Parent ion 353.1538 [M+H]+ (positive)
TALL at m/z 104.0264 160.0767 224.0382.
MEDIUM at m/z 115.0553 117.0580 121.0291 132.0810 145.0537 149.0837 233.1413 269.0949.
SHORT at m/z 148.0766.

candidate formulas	C17H24N2O4S (+2.4 ppm), C10H19ClF2N10 (+4.1 ppm), C10H18F6N6O (+5.4 ppm), C18H25FN2S2 (+6.3 ppm), C11H24ClF3N4O3 (-6.8 ppm); 70 CHNOPSFCl formulas within 10 ppm
formula	C17H24N2O4S
precursor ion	C17H25N2O4S+
smiles	CCN(CC1CCCO1)C(=O)c1ccc(S(=O)(=O)NC2CC2)cc1
instrument	Bruker timsTOF Pro 2
collision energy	40 eV
ccs	189.5
